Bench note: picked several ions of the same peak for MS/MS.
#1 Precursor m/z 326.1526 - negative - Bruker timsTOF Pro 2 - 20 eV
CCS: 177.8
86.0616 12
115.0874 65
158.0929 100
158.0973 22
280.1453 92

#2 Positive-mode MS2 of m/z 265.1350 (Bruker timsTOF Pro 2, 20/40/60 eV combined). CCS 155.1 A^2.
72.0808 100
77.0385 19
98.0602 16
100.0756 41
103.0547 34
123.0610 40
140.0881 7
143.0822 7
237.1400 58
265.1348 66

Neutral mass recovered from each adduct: 281.1544 from 326.1526 as [M+HCOO]-; 281.1543 from 265.1350 as [M+H-NH3]+.
Identify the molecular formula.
C14H20FN3O2
Annotate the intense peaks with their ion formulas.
from the [M+HCOO]- precursor, 280.1453 C14H19FN3O2-, 158.0929 C6H12N3O2-, 115.0874 C5H11N2O-, 86.0616 C4H8NO-
SMILES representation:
CC(C)(CNC(=O)NCCc1cccc(F)c1)C(N)=O
Proposed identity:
3-({[2-(3-fluorophenyl)ethyl]carbamoyl}amino)-2,2-dimethylpropanamide
